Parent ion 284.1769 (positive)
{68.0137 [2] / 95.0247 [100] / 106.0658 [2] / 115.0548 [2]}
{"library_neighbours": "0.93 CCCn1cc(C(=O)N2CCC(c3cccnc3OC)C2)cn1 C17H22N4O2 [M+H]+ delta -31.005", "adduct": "[M+H]+", "candidate_formulas": "C15H26NO2P (-1.7 ppm), C16H26ClNO (-2.4 ppm), C11H23F2N3O3 (-4.0 ppm), C17H21N3O (+4.1 ppm), C12H21F4N3 (+8.7 ppm); 14 CHNOPSFCl formulas within 10 ppm", "formula": "C17H21N3O", "smiles": "CC(C)Cn1cc(C(=O)Nc2ccc3c(c2)CCC3)cn1", "name": "N-(2,3-dihydro-1H-inden-5-yl)-1-(2-methylpropyl)-1H-pyrazole-4-carboxamide", "instrument": "Bruker timsTOF Pro 2", "collision_energy": "60 eV"}
